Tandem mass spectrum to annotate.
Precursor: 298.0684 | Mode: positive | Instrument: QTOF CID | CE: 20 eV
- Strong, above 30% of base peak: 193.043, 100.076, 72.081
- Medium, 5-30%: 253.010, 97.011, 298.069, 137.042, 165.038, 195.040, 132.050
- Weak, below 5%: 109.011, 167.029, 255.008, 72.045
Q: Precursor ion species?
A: [M+H]+
Q: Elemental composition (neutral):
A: C12H15N3O2S2
Q: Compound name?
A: N,N-dimethyl-2-({5-[(thiophen-2-yl)methyl]-1,3,4-oxadiazol-2-yl}sulfanyl)propanamide
Q: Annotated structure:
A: CC(Sc1nnc(Cc2cccs2)o1)C(=O)N(C)C
